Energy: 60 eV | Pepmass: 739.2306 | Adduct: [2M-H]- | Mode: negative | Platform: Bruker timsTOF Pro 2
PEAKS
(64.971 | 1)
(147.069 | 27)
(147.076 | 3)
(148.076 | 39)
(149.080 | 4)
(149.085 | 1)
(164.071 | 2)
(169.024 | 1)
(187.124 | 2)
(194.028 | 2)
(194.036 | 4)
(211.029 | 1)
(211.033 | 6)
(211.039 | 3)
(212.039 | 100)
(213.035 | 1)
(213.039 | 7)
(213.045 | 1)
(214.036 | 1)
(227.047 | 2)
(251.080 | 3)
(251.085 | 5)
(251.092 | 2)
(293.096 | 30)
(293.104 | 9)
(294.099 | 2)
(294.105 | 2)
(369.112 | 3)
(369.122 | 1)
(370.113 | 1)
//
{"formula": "C16H22N2O6S", "fragments": "251.085 C12H15N2O2S-; 212.039 C9H10NO3S-; 148.076 C9H10NO-", "rdbe": "7", "groups": "carboxylic acid, amide, methoxy, sulfonamide, benzene ring, pyrrolidine", "smiles": "COCC1(C(=O)O)CCCN1S(=O)(=O)c1cc(NC(C)=O)ccc1C"}
